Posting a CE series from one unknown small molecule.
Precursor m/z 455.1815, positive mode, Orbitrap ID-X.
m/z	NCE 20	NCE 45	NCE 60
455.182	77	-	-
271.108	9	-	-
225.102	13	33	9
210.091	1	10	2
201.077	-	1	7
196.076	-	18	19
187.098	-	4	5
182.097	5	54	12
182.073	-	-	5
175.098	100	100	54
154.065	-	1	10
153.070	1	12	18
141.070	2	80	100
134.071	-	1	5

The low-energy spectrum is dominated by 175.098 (C9H11N4+), the high-energy spectrum by 141.070 (C11H9+).
{"adduct": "[M+H]+", "fragments": "225.102 C14H13N2O+; 196.076 C13H10NO+; 182.097 C13H12N+; 175.098 C9H11N4+; 153.070 C12H9+; 141.070 C11H9+", "formula": "C25H22N6O3", "smiles": "N(C(=O)CN1C(=O)NC(C)(c2ccc3ccccc3c2)C1=O)c1ccc(-c2n[nH]c(C)n2)cc1"}
